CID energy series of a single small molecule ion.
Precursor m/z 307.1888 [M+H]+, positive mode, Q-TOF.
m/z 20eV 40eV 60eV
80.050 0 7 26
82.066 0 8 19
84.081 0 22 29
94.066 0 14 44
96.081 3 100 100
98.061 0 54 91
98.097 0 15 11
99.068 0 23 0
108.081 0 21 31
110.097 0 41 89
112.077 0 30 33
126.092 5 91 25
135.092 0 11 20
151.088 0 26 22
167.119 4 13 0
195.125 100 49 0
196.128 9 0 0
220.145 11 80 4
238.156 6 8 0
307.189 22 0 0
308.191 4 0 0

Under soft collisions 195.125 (C9H15N4O+) leads; under hard collisions 96.081 (C6H10N+) leads.
Q: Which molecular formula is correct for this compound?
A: C14H22N6O2
Q: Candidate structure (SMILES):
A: CCCc1nc(CN2CCCC(O)(Cn3ccnn3)C2)no1
